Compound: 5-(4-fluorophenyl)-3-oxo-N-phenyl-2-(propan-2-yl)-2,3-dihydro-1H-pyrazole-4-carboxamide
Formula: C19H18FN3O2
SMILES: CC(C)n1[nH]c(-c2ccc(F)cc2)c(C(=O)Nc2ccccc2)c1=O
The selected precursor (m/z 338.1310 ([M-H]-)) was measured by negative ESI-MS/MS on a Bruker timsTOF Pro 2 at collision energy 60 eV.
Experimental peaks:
m=92.0513;h=60
m=95.0305;h=15 C6H4F-
m=99.0239;h=2
m=119.0298;h=57
m=121.0460;h=56
m=135.0354;h=3
m=149.0405;h=6
m=176.0392;h=39 C9H5FN2O-
m=177.0470;h=100 C9H6FN2O-
m=189.0468;h=14 C10H6FN2O-
m=203.0264;h=9 C10H4FN2O2-
m=203.0627;h=8 C11H8FN2O-
m=219.0941;h=3 C12H12FN2O-
